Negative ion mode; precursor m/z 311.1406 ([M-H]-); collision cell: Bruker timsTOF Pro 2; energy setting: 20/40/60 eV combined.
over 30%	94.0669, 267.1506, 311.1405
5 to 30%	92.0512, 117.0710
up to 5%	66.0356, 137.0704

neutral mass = 312.1474
candidate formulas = C18H20N2O3 (+1.6 ppm), C15H21FN2O4 (-2.1 ppm), C16H25O4P (-3.7 ppm), C13H21ClN6O (+4.3 ppm); 36 CHNOPSFCl formulas within 10 ppm
formula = C18H20N2O3
smiles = N#CC1(C(=O)N2CC(C(=O)O)C(c3ccccc3)C2)CCCC1
